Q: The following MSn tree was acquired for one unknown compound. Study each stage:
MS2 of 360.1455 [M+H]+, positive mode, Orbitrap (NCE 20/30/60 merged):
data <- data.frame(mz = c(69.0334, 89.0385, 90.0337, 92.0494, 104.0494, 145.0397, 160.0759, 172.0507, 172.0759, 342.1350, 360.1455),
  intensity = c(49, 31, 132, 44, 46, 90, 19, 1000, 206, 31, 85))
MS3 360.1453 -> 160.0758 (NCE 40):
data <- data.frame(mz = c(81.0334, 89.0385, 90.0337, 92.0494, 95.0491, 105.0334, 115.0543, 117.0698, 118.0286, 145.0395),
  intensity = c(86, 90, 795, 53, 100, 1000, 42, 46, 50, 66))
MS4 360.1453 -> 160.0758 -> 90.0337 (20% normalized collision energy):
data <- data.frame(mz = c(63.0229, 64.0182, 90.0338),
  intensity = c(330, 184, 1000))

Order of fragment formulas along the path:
C20H18N5O2+ -(C10H8N4O)-> C10H10NO+ -(C4H6O)-> C6H4N+
1. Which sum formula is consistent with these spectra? C20H17N5O2
2. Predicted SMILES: O=C(NCCc1coc(-c2ccccc2)n1)c1ccccc1-n1cncn1
